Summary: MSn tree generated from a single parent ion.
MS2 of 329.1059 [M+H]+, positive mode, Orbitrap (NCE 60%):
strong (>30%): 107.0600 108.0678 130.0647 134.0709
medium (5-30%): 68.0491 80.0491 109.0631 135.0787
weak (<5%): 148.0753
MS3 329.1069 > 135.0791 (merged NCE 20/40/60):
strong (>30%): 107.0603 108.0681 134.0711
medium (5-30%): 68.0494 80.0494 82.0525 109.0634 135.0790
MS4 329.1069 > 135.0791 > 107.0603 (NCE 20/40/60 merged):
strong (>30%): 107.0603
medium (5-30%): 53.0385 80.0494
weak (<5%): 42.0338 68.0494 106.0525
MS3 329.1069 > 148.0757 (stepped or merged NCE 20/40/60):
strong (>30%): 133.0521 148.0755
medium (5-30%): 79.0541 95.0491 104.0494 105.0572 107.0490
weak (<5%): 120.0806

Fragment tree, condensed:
C16H17N4O2S+ -(C9H8NO2S)-> C7H9N3+ -(CH2N)-> C6H7N2+
formula: C16H16N4O2S
smiles: Cn1ccc2cccc(S(=O)(=O)Nc3cnc(C4CC4)nc3)c21
